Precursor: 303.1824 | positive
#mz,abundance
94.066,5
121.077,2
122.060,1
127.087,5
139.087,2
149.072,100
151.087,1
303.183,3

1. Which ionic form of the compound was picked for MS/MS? [M+H]+
2. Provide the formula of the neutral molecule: C16H22N4O2
3. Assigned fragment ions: 149.072 C8H9N2O+; 127.087 C6H11N2O+; 94.066 C6H8N+
4. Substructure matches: amide, lactam, pyridine, piperidine
5. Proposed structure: CN(C)c1ccc(C(=O)N2CCCC3(CNC(=O)C3)C2)cn1
6. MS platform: Bruker timsTOF Pro 2
7. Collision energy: 40 eV
8. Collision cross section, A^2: 170.3
